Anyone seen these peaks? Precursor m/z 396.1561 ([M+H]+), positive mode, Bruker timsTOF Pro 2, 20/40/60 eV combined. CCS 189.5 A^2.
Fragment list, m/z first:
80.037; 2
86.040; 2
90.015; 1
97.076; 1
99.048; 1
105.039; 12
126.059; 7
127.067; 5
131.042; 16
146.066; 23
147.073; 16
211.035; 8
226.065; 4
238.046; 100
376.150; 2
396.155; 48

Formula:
C19H23F2N3O2S
Candidate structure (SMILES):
O=S(=O)(c1c(C(F)F)c(C)nn1C)N1CC=C(c2cc(C)cc(C)c2)CC1
